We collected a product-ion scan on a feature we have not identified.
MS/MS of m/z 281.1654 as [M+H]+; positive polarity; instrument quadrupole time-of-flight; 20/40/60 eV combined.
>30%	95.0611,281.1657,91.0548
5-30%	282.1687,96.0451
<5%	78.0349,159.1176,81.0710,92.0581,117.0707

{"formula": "C18H20N2O", "smiles": "O=C(Nc1ccncc1)C1CCCC1Cc1ccccc1"}
